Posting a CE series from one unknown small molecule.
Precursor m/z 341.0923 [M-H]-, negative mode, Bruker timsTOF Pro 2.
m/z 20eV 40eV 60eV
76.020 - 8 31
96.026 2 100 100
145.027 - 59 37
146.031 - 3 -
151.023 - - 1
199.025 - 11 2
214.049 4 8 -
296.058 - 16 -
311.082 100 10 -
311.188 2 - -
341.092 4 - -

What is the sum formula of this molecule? C16H14F4N2O2. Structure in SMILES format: CC(CO)(NC(=O)c1cncc(F)c1)c1cccc(C(F)(F)F)c1.
